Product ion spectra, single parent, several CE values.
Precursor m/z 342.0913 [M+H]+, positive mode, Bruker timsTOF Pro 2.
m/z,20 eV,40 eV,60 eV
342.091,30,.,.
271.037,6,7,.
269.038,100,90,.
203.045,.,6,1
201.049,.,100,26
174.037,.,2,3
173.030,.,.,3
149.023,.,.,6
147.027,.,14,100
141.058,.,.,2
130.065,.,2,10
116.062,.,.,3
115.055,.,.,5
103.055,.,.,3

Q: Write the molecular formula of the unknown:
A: C17H15N3O3S
Q: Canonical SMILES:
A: O=C(c1cnc2sc(Cc3ccccc3)cn2c1=O)N1CC(O)C1
